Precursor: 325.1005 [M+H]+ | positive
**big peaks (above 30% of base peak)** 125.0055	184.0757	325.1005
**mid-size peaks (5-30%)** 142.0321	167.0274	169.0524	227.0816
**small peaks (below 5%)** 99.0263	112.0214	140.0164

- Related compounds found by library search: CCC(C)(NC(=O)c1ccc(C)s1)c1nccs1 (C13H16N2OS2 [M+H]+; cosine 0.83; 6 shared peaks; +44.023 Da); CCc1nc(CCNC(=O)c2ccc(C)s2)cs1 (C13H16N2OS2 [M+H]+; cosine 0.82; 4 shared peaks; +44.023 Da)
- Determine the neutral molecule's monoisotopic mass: 324.0932
- Assigned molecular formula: C18H16N2O2S
- Top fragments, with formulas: 227.0816 C13H11N2O2+; 184.0757 C12H10NO+; 169.0524 C11H7NO+; 167.0274 C7H7N2OS+; 142.0321 C6H8NOS+; 140.0164 C6H6NOS+; 125.0055 C6H5OS+; 99.0263 C5H7S+
- Propose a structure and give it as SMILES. C(=NNC(=O)c1sccc1C)c1ccc(OC)c2ccccc12
- Instrument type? Orbitrap ID-X
- Which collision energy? 20% (normalized)
